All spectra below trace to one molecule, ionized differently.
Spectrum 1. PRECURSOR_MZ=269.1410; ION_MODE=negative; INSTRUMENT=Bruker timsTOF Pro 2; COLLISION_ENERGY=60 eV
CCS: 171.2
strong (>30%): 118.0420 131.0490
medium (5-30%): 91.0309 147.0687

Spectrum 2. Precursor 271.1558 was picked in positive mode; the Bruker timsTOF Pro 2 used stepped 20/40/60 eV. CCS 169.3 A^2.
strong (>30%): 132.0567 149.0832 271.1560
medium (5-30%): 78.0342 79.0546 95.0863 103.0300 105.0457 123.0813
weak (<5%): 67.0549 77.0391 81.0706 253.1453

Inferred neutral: 270.1483 from 269.1410 as [M-H]-; 270.1485 from 271.1558 as [M+H]+
formula: C15H18N4O
fragments: from the [M-H]- precursor, 147.0687 C7H7N4-, 118.0420 C6H4N3-
smiles: O=C(NCc1nc2cccnc2[nH]1)C1CC12CCCC2
